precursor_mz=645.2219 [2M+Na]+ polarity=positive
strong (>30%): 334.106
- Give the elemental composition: C18H17NO4
- Assign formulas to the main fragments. 334.106 C18H17NNaO4+
- MS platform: Bruker timsTOF Pro 2
- Which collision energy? stepped 20/40/60 eV
- Collision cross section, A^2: 250.6
